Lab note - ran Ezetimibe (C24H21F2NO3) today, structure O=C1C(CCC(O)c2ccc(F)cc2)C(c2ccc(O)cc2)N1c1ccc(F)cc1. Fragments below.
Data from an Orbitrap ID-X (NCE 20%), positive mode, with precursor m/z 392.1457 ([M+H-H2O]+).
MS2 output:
strong (>30%): 133.065 135.060 [C9H8F+]
medium (5-30%): 161.060 [C10H9O2+] 201.071 [C13H10FO+] 272.066 392.147 [C24H20F2NO2+]
